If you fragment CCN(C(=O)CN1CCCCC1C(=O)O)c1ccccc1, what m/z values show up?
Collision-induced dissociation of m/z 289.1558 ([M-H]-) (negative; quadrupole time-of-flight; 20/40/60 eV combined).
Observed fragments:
strong (>30%): 120.082 140.072 168.067
medium (5-30%): 92.051 118.066 289.157
weak (<5%): 124.076
